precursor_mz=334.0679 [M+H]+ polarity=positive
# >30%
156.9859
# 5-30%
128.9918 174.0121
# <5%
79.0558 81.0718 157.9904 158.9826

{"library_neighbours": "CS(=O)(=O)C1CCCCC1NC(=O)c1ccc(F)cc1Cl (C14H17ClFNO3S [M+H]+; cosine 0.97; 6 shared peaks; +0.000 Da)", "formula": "C14H17ClFNO3S", "precursor_ion": "C14H18ClFNO3S+", "smiles": "CS(=O)(=O)C1CCCC(NC(=O)c2ccc(F)cc2Cl)C1", "instrument": "Bruker timsTOF Pro 2", "collision_energy": "40 eV", "ccs": "168.7"}
